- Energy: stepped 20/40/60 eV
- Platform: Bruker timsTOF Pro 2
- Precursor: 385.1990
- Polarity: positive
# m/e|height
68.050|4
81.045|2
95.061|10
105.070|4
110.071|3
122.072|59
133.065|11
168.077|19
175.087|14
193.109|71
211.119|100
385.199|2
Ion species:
[M+H]+
Q: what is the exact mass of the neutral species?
384.1910
Which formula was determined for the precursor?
C19H25N6O3+
Which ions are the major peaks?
211.119 C9H15N4O2+, 193.109 C9H13N4O+, 175.087 C10H11N2O+, 168.077 C7H10N3O2+, 122.072 C6H8N3+
Which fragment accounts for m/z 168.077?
C7H10N3O2+
Name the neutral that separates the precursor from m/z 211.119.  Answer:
C10H10N2O
Provide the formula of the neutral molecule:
C19H24N6O3
rdbe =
11
Substructures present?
amide; alcohol; aniline nitrogen; benzene ring; pyrazole
Write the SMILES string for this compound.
Cc1ccc(-c2nnc(C(C)Nc3cnn(CC(=O)NCCO)c3)o2)cc1C
